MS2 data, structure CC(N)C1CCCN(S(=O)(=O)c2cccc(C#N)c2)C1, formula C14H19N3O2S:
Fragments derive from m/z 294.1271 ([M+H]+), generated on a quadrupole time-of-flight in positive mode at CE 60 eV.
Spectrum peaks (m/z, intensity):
s [30-100%]: 102.034 [C7H4N+]
m [5-30%]: 130.040, 75.024 [C6H3+]
w [0-5%]: 120.045, 96.081 [C6H10N+], 82.065 [C5H8N+], 76.018, 74.016 [C6H2+]
